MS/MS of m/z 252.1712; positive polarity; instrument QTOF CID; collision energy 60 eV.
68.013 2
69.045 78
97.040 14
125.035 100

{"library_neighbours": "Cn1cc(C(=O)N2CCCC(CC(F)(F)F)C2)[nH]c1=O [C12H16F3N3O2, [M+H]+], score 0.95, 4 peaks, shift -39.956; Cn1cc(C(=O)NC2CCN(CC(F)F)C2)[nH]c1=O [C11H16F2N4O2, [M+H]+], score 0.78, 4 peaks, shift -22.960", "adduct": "[M+H]+", "formula": "C13H21N3O2", "precursor_ion": "C13H22N3O2+", "fragments": "125.035 C5H5N2O2+, 97.040 C4H5N2O+, 69.045 C3H5N2+", "groups": "amide, imidazole", "smiles": "c1c(C(=O)NC2CCC(C)(C)CC2)[nH]c(=O)n1C"}
